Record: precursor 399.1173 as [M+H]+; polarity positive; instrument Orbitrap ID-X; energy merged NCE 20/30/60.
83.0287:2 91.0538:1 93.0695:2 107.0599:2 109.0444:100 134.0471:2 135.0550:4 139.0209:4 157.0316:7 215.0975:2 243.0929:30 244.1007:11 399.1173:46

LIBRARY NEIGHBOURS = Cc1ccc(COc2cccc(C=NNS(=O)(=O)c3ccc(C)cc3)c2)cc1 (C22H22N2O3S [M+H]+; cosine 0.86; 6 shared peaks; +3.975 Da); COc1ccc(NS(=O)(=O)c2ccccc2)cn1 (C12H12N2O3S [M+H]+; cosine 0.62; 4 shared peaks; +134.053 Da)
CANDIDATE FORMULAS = C21H19FN2O3S (0.0 ppm), C9H19F5N8S2 (+1.5 ppm), C16H19F5N2O2S (+3.2 ppm), C22H20FO4P (+4.3 ppm); 95 CHNOPSFCl formulas within 5 ppm
FORMULA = C21H19FN2O3S
SMILES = Cc1ccc(S(=O)(=O)NN=Cc2ccc(OCc3ccccc3F)cc2)cc1
